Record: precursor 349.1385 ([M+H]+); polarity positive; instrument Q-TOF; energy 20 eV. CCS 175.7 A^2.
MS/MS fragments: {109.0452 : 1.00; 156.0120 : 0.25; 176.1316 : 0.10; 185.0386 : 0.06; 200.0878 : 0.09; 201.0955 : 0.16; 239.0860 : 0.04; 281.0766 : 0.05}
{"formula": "C18H21FN2O2S", "name": "N-cyclopentyl-4-{[(4-fluorophenyl)methyl]amino}benzene-1-sulfonamide", "smiles": "O=S(=O)(NC1CCCC1)c1ccc(NCc2ccc(F)cc2)cc1"}
